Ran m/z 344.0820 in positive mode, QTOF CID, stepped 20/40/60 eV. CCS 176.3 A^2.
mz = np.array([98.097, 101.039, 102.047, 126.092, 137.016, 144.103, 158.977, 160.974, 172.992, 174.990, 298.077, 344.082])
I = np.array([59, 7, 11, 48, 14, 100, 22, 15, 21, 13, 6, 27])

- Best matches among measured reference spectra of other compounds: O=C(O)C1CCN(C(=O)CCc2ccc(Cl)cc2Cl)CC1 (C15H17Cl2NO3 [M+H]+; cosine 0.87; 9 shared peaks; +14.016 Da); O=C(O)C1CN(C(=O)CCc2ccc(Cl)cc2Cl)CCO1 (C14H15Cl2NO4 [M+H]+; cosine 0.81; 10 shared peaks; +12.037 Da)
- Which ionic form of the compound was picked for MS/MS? [M+H]+
- Proposed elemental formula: C16H19Cl2NO3
- Assigned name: 1-[3-(3,4-dichlorophenyl)propanoyl]-6-methylpiperidine-3-carboxylic acid
- Annotated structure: CC1CCC(C(=O)O)CN1C(=O)CCc1ccc(Cl)c(Cl)c1
